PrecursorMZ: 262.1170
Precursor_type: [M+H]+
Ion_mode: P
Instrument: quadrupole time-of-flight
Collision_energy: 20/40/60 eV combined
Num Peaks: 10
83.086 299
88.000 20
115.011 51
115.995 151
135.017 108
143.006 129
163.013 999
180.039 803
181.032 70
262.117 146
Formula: C11H14F3N3O
Smiles: CC1(C)CCC1NC(=O)c1nc[nH]c1C(F)(F)F
